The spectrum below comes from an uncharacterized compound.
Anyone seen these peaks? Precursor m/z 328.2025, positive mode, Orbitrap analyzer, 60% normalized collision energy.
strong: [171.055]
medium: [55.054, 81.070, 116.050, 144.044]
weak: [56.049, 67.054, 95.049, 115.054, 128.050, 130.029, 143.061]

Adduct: [M+H]+
Formula: C19H25N3O2
Smiles: c1(-c2[nH]ncc2C(=O)NC2CCOC(CC(C)C)C2)ccccc1
